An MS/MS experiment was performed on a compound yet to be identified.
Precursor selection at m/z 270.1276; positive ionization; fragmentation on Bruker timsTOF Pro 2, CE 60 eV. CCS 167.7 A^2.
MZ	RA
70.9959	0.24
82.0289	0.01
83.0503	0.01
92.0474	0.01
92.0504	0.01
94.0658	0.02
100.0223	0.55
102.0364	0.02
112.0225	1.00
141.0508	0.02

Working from [M+H]+: M = 270.1276 - 1.0073 = 269.1203 Da.
Of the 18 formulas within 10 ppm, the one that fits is C12H19N3O2S (+2.0 ppm, RDBE 5).
Fragment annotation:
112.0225 C5H6NS+, loss of C7H14N2O2
100.0223 C4H6NS+, loss of C8H14N2O2
Substructures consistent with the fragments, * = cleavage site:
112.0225 *Cc1cnc(C)s1
100.0223 *c1cnc(C)s1
Annotation: Cc1ncc(CN(C)C(=O)NCC2CCCO2)s1, C12H19N3O2S
Chiral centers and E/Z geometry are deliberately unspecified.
